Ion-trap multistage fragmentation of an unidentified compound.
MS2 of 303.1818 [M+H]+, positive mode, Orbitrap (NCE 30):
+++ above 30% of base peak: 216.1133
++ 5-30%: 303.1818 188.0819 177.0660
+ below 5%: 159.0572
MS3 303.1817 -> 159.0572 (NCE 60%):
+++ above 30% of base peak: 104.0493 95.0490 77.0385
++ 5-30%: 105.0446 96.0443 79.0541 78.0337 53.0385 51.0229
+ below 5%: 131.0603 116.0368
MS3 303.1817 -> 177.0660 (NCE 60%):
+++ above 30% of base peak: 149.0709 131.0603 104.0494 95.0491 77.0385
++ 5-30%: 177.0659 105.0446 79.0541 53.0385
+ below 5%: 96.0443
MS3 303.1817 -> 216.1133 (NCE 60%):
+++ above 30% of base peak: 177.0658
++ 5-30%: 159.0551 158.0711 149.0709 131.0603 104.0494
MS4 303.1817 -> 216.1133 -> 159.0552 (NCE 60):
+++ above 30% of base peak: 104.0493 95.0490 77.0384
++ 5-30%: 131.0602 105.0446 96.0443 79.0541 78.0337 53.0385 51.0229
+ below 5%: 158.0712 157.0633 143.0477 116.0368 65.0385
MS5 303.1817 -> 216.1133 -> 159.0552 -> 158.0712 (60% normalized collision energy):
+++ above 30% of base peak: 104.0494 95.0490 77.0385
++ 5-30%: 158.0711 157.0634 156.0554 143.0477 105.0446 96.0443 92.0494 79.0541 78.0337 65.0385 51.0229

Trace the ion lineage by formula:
C16H23N4O2+ -(C4H9NO)-> C12H14N3O+ -(C3H7N)-> C9H7N2O+
Question: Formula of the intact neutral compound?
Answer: C16H22N4O2
Question: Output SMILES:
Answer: Cc1ccn2cc(C(=O)NCCCN3CCOCC3)nc2c1
